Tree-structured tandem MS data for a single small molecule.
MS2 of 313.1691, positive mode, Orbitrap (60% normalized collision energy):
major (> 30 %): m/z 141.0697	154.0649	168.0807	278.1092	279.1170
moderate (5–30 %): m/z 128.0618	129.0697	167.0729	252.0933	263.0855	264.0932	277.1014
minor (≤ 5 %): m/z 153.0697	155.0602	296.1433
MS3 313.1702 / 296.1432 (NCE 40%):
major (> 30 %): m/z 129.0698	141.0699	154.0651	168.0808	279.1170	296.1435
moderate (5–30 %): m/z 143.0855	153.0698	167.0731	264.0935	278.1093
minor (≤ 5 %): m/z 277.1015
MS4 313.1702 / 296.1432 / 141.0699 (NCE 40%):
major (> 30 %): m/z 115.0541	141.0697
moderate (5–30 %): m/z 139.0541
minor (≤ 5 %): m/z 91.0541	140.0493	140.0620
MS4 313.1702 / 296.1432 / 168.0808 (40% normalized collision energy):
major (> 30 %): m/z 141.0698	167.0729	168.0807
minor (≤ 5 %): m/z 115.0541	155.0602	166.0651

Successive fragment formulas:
C22H21N2+, minus H3N gives C22H18N+, minus C11H9N gives C11H9+
C22H21N2+, minus H3N gives C22H18N+, minus C10H8 gives C12H10N+
Adduct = [M+H]+
Formula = C22H20N2
Smiles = NC(c1ccc2ccccc2c1)C(N)c1ccc2ccccc2c1
